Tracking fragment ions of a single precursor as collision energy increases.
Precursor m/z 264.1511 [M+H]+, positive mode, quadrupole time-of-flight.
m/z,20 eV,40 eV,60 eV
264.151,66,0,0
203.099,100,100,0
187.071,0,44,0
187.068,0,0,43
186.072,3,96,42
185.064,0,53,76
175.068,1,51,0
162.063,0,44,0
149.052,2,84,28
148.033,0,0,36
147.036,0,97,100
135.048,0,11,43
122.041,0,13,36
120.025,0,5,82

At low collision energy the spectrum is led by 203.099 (C12H12FN2+); at high energy, 147.036 (C8H4FN2+) takes over.
{"fragments": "203.099 C12H12FN2+; 187.068 C11H8FN2+; 186.072 C12H9FN+; 185.064 C12H8FN+; 175.068 C10H8FN2+; 149.052 C8H6FN2+; 147.036 C8H4FN2+; 135.048 C8H6FN+", "formula": "C14H18FN3O", "smiles": "N#Cc1cc(F)ccc1N1CCC(NCCO)CC1"}
